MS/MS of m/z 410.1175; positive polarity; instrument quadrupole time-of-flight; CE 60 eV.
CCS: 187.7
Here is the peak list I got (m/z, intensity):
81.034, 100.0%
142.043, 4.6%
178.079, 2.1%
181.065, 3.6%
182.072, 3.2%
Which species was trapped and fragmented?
[M+H]+
Best-fit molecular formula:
C21H19N3O4S
Key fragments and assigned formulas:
142.043 C5H8N3S+; 81.034 C5H5O+
Putative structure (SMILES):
c1c(CSc2nnc(C3CC3)n2Cc2ccco2)c2ccc(O)c(C)c2oc1=O
